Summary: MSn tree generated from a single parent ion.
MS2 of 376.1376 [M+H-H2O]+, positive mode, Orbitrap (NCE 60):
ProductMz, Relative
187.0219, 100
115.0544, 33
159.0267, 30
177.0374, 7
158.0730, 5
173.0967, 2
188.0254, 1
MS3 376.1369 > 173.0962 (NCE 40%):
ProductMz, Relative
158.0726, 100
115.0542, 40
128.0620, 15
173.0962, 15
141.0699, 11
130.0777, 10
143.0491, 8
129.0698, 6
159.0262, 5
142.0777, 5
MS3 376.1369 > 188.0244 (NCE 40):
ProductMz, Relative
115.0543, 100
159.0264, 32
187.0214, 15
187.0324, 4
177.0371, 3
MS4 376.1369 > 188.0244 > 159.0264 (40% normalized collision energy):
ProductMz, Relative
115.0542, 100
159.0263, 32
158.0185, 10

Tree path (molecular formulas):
C23H22NO2S+ -(C11H9NOS)-> C12H13O+
Question: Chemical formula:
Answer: C23H23NO3S
Question: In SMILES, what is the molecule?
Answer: COc1ccc2c(c1)CCCC2(O)CNC(=O)c1ccc(-c2ccsc2)cc1
